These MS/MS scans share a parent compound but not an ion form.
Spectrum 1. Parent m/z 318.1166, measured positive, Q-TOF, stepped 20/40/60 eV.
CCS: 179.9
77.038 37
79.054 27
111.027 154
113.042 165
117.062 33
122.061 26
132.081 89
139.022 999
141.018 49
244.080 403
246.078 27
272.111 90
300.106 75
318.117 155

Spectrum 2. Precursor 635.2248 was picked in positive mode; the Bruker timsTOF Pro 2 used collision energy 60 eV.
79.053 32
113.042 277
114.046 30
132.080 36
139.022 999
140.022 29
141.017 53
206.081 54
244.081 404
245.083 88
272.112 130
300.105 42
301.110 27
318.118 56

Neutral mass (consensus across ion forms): 317.1093 from 318.1166 as [M+H]+, 317.1088 from 635.2248 as [2M+H]+
formula	C17H19NO3S
fragments	from the [2M+H]+ precursor, 300.105 C17H18NO2S+, 206.081 C11H12NO3+, 139.022 C7H7OS+, 132.080 C9H10N+, 113.042 C6H9S+
name	3-[4-(4,5-dimethylthiophene-3-amido)phenyl]-2-methylpropanoic acid
smiles	O=C(Nc1ccc(CC(C)C(=O)O)cc1)c1csc(C)c1C
